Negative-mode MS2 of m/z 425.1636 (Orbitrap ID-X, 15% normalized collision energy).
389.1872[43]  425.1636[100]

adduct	[M+Cl]-
candidate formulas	C24H26N2O3 (-0.4 ppm), C20H30F3O2P (+1.7 ppm), C18H27N6O2P (+2.3 ppm), C21H27FN2O4 (-3.3 ppm); 37 CHNOPSFCl formulas within 5 ppm
formula	C24H26N2O3
neutral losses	ClH (hydrogen chloride) to 389.1872
smiles	Cc1ccc(COc2cn(CC(=O)NCCc3ccccc3)c(C)cc2=O)cc1
